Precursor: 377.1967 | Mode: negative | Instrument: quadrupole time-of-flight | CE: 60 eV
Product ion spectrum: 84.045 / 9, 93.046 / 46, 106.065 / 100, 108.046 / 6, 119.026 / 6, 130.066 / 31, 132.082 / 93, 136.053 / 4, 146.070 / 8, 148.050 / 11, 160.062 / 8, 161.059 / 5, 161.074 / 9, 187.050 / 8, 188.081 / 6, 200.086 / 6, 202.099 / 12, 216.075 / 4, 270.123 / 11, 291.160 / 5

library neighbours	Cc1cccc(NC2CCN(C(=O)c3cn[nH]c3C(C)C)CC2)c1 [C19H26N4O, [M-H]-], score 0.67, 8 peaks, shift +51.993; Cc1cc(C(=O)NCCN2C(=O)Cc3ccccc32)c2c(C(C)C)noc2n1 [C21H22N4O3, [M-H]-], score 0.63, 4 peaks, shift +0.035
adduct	[M-H]-
formula	C22H26N4O2
smiles	Cc1cccc(NC2CCN(C(=O)c3ccnc(NC(=O)C4CC4)c3)CC2)c1
name	N-(4-{4-[(3-methylphenyl)amino]piperidine-1-carbonyl}pyridin-2-yl)cyclopropanecarboxamide
